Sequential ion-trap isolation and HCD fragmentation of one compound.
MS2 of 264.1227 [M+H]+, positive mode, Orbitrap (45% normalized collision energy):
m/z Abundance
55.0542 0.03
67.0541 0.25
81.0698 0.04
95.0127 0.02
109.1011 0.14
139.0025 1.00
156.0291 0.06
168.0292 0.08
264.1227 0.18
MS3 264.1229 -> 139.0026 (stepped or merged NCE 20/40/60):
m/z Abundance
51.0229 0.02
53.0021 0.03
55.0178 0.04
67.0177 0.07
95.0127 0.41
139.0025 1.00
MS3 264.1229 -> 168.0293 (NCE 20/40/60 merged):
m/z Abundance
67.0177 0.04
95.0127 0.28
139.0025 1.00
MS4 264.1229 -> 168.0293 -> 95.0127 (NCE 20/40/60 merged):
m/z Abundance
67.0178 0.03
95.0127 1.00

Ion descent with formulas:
C14H18NO4+ -(C8H15N)-> C6H3O4+
C14H18NO4+ -(C7H12)-> C7H6NO4+ -(C2H3NO2)-> C5H3O2+
Assigned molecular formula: C14H17NO4. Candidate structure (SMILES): O=C(O)c1ccc(C(=O)N2CC3CCCCC3C2)o1.
